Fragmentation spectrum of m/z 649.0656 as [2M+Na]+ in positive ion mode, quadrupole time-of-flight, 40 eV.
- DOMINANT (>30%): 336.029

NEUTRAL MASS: 313.0396
FORMULA: C11H11F4NO3S
